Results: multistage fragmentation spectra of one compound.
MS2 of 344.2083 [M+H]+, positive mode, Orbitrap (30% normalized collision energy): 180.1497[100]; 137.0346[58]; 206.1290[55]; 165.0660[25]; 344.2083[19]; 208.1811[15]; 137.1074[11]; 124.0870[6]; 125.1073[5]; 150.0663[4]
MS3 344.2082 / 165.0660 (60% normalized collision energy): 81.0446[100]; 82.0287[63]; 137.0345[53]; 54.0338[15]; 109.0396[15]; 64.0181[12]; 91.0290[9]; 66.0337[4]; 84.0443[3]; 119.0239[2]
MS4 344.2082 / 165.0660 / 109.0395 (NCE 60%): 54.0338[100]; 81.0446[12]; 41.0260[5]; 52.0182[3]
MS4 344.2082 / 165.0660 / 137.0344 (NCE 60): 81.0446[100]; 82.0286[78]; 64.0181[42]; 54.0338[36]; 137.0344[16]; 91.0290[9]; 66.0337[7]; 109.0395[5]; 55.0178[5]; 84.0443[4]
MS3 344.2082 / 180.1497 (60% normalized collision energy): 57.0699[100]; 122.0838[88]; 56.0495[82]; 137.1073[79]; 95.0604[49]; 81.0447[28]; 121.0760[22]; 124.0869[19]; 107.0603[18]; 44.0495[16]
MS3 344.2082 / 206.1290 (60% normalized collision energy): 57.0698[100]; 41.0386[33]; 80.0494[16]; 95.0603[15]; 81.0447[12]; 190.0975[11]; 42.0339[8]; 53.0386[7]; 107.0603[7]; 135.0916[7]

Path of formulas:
C18H26N5O2+, minus C10H17N3 gives C8H9N2O2+, minus C3H4O gives C5H5N2O+
C18H26N5O2+, minus C10H17N3 gives C8H9N2O2+, minus C2H4 gives C6H5N2O2+
C18H26N5O2+, minus C8H8N2O2 gives C10H18N3+
C18H26N5O2+, minus C7H10N2O gives C11H16N3O+
1. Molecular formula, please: C18H25N5O2
2. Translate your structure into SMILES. CCOc1ncccc1NC(=O)N1CCn2nc(C(C)(C)C)cc2C1
